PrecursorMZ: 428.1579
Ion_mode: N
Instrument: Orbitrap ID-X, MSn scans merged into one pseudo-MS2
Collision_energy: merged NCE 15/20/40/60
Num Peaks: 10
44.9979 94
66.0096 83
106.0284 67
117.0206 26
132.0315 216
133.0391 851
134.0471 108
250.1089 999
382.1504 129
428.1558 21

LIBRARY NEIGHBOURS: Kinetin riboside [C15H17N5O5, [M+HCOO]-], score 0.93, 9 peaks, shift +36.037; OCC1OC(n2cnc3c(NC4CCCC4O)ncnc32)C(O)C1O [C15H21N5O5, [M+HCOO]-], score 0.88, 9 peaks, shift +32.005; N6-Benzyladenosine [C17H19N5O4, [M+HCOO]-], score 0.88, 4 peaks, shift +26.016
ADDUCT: [M+HCOO]-
FORMULA: C19H21N5O4
NEUTRAL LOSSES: CH2O2 (formic acid from the adduct) to 382.1504
DIAGNOSTIC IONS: 134.0471 = deprotonated adenine
CLASS: Nucleosides, nucleotides, and analogues > Purine nucleosides
SMILES: OCC1OC(n2cnc3c(NC4CCc5ccccc54)ncnc32)C(O)C1O
